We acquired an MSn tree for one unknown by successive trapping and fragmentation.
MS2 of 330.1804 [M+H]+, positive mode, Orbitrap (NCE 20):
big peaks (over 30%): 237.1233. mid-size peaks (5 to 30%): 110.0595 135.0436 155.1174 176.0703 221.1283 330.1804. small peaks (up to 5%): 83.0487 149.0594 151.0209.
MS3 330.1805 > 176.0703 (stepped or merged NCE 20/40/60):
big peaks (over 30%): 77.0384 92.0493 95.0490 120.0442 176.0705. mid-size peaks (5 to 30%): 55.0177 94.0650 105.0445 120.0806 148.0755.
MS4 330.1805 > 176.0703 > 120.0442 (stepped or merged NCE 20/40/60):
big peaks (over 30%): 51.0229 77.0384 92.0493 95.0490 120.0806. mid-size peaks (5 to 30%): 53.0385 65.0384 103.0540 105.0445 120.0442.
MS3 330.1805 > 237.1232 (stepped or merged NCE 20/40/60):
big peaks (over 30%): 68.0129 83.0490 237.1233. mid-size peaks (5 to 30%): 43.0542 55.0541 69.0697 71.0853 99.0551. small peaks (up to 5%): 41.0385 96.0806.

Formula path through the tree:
C18H24N3O3+ -(C8H14N2O)-> C10H10NO2+ -(C3H4O)-> C7H6NO+
C18H24N3O3+ -(C6H7N)-> C12H17N2O3+
formula	C18H23N3O3
smiles	CC1(C)CC(=O)CC(=NNC(=O)CCC(=O)Nc2ccccc2)C1
